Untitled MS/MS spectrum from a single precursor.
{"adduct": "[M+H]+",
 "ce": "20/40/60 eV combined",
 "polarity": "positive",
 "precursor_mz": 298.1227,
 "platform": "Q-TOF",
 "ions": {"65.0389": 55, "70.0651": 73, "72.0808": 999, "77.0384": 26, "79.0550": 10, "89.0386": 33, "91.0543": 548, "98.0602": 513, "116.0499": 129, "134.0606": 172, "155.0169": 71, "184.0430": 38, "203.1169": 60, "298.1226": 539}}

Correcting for [M+H]+, the parent compound comes out at 298.1227 - 1.0073 = 297.1154 Da.
Accurate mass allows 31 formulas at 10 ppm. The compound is C13H19N3O3S (+2.4 ppm, 6 rings plus double bonds).
Which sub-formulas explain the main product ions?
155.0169 C7H7O2S+, loss of C6H13N3O
134.0606 C8H8NO+, loss of C5H12N2O2S
116.0499 C8H6N+, loss of C5H14N2O3S
98.0602 C5H8NO+, loss of C8H12N2O2S
91.0543 C7H7+, loss of C6H13N3O3S; benzyl/tropylium
72.0808 C4H10N+, loss of C9H10N2O3S
70.0651 C4H8N+, loss of C9H12N2O3S; pyrrolinium (proline/pyrrolidine immonium)
Match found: C13H19N3O3S / CNS(=O)(=O)c1cccc(CNC(=O)N2CCCC2)c1
